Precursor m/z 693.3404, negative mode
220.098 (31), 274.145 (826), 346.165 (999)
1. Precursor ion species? [2M-H]-
2. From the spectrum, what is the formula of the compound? C19H25NO5
3. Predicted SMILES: O=C(O)CCN(C(=O)c1ccccc1OCC1CC1)C1CCOCC1
4. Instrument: Bruker timsTOF Pro 2
5. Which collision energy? 40 eV
6. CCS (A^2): 262.7
